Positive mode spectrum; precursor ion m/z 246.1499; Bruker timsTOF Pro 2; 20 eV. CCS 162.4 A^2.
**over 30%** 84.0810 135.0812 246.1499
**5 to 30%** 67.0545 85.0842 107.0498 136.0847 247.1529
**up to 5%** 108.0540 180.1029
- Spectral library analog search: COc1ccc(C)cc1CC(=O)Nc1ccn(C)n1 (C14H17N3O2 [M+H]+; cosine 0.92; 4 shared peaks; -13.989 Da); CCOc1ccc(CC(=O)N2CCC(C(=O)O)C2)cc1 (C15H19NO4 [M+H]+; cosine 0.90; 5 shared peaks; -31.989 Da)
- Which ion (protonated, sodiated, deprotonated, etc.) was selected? [M+H-H2O]+
- Candidate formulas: C8H21N7OS (+1.4 ppm), C15H21NO3 (+4.0 ppm), C10H19F2N5O (-9.8 ppm); 10 CHNOPSFCl formulas within 10 ppm
- Top-ranked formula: C15H21NO3
- Which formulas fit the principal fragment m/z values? 135.0812 C9H11O+, 107.0498 C7H7O+, 84.0810 C5H10N+
- Any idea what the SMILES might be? CCOc1ccc(CC(=O)NCC2(O)CCC2)cc1
